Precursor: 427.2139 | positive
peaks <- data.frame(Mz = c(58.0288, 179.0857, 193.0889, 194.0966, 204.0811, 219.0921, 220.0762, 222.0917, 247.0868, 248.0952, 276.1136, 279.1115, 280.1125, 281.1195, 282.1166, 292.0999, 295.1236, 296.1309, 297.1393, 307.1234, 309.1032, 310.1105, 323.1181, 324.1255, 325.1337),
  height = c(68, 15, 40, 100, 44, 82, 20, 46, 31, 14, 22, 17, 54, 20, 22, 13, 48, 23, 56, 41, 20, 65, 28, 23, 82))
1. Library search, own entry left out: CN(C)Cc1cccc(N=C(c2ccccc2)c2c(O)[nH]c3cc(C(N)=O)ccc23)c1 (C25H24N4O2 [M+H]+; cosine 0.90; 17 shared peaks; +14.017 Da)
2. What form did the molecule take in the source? [M+H]+
3. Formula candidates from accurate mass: C15H28F6N4O3 (+0.1 ppm), C22H34O6S (-2.3 ppm), C26H26N4O2 (+2.5 ppm), C11H30F3N8O4P (-3.2 ppm), C16H24F2N10O2 (+3.4 ppm); 57 CHNOPSFCl formulas within 5 ppm
4. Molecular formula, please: C26H26N4O2
5. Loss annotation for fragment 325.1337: C4H10N2O
6. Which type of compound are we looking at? Organoheterocyclic compounds > Indoles and derivatives > Indolecarboxylic acids and derivatives
7. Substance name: MEK inhibitor
8. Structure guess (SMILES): CNC(=O)c1ccc2c(C(=Nc3cccc(CN(C)C)c3)c3ccccc3)c(O)[nH]c2c1
9. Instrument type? Orbitrap ID-X
10. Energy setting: 60% (normalized)
